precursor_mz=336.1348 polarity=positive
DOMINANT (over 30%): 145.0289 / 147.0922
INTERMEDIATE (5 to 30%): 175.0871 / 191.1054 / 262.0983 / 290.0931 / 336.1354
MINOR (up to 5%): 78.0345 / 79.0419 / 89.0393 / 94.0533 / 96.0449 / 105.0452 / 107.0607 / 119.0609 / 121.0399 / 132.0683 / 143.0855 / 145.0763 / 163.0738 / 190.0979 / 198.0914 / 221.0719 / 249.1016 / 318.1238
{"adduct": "[M+H]+", "candidate_formulas": "C19H17N3O3 (+1.6 ppm), C9H24ClFN5O3P (-4.2 ppm), C13H18N7O2P (+4.7 ppm), C10H22N7O2PS (-5.4 ppm); 58 CHNOPSFCl formulas within 10 ppm", "formula": "C19H17N3O3", "fragments": "262.0983 C16H12N3O+; 147.0922 C9H11N2+; 145.0289 C9H5O2+", "groups": "amide, lactam, benzene ring, pyridine, furan", "smiles": "O=C(NC1CCCN(c2cccnc2)C1=O)c1cc2ccccc2o1", "name": "N-[2-oxo-1-(pyridin-3-yl)piperidin-3-yl]-1-benzofuran-2-carboxamide", "instrument": "Bruker timsTOF Pro 2", "collision_energy": "40 eV", "ccs": "185.0"}
